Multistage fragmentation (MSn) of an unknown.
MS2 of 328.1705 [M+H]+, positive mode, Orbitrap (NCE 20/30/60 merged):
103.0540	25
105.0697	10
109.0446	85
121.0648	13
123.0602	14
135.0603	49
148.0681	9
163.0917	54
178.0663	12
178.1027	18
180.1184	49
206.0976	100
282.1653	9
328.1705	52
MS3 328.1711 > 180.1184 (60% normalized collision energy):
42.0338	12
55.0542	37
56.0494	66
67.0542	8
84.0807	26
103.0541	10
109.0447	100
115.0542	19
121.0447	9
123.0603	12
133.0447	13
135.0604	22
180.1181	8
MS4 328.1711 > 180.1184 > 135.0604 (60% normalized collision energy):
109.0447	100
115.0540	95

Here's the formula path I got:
C20H23FNO2+ -(C9H8O2)-> C11H15FN+ -(C2H7N)-> C9H8F+
formula	C20H22FNO2
smiles	O=C(C(O)Cc1ccccc1)N1CCC(c2ccc(F)cc2)CC1
